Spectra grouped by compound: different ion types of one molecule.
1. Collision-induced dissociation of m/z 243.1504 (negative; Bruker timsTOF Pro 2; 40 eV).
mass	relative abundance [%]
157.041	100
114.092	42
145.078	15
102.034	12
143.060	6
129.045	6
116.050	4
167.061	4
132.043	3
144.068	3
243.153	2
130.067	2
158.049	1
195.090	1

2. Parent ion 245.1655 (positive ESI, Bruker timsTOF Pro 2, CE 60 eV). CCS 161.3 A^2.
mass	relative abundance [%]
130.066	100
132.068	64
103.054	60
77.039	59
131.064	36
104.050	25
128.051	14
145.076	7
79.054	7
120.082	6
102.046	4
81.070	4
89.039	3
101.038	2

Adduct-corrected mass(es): 244.1577 from 243.1504 as [M-H]-; 244.1582 from 245.1655 as [M+H]+.
Best-fit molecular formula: C15H20N2O. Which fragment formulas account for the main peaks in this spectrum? from the [M-H]- precursor, 157.041 C9H5N2O-, 145.078 C9H9N2-, 143.060 C9H7N2-, 129.045 C8H5N2-, 114.092 C6H12NO-. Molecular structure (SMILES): Cc1[nH]c2ccccc2c1NC(=O)CCC(C)C. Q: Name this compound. 4-methyl-N-(2-methyl-1H-indol-3-yl)pentanamide.
